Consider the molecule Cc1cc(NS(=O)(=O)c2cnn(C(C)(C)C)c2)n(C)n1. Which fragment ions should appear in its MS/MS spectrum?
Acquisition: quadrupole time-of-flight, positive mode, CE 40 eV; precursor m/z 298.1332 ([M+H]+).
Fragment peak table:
242.0710	82	C8H12N5O2S+
174.0335	47	C5H8N3O2S+
130.9915	31	C3H3N2O2S+
111.0795	298
110.0717	999	C5H8N3+
83.0609	57	C4H7N2+
